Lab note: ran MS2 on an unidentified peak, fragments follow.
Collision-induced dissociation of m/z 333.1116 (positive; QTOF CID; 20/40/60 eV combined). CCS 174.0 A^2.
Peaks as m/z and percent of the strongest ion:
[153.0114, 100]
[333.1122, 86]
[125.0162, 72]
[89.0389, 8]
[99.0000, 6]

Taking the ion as [M+H]+, the neutral mass is 333.1116 - 1.0073 = 332.1043 Da.
Candidate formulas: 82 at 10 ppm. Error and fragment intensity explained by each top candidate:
C16H17ClN4O2 +1.0 ppm, 100%
C11H18Cl2N8 +3.5 ppm, 100%
C15H21ClO6 +5.0 ppm, 100%
Coverage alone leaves C16H17ClN4O2 and C11H18Cl2N8 tied. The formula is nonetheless C16H17ClN4O2 (+1.0 ppm, RDBE 10).
Major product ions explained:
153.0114 C8H6ClO+, loss of C8H12N4O
125.0162 C7H6Cl+, loss of C9H12N4O2; chlorobenzyl
89.0389 C7H5+, loss of C9H13ClN4O2
Fragment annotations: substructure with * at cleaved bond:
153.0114 *C(=O)c1cccc(Cl)c1C
125.0162 *c1cccc(Cl)c1C
89.0389 *c1cccc(*)c1C
We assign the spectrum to 2-amino-6-[1-(3-chloro-2-methylbenzoyl)pyrrolidin-3-yl]pyrimidin-4-ol, formula C16H17ClN4O2, SMILES c1(O)cc(C2CCN(C(=O)c3cccc(Cl)c3C)C2)nc(N)n1.
